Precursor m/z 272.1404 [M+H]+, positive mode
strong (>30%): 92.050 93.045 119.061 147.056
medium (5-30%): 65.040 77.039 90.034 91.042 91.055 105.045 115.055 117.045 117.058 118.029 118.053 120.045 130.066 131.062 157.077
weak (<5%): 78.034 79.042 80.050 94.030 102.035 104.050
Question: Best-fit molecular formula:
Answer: C15H17N3O2
Question: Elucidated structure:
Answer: C=CCN(CC=C)C(=O)Cn1ccc(-c2ccco2)n1
Question: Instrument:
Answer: Bruker timsTOF Pro 2
Question: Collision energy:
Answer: 60 eV
